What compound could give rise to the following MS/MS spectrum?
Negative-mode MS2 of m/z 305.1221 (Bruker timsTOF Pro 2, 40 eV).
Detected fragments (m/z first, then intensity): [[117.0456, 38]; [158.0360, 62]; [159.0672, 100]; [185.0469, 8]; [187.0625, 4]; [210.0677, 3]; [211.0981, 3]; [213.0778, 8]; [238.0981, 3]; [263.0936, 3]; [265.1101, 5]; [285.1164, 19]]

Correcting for [M-H]-, the parent compound comes out at 305.1221 + 1.0073 = 306.1294 Da.
Note: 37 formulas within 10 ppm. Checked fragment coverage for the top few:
C15H16F2N4O +0.5 ppm, 97%
C10H14N10O2 -2.4 ppm, 86%
C7H20F2N6O3S +2.6 ppm, 84%
C8H13F3N10 +5.6 ppm, 91%
C12H22F4O2S +5.6 ppm, 77%
Result: C15H16F2N4O explains the most MS/MS signal at +0.5 ppm, RDBE 9.
Peak-by-peak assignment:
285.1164 C15H14FN4O-, loss of hydrogen fluoride (FH)
265.1101 C15H13N4O-, loss of F2H2
238.0981 C14H12N3O-, loss of CH3F2N
213.0778 C11H9N4O-, loss of C4H6F2
210.0677 C12H8N3O-, loss of C3H7F2N
187.0625 C9H7N4O-, loss of C6H8F2
185.0469 C9H5N4O-, loss of C6H10F2
159.0672 C8H7N4-, loss of C7H8F2O
Portions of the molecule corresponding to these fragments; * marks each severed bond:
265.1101 *C1(*)CCC(C(=O)Nc2ccc(-n3cncn3)cc2)CC1
187.0625 *C(=O)Nc1ccc(-n2cncn2)cc1
185.0469 *C(=O)Nc1ccc(-n2cncn2)cc1
159.0672 *Nc1ccc(-n2cncn2)cc1
Name: 4,4-difluoro-N-[4-(1H-1,2,4-triazol-1-yl)phenyl]cyclohexane-1-carboxamide; Formula: C15H16F2N4O; SMILES: O=C(Nc1ccc(-n2cncn2)cc1)C1CCC(F)(F)CC1
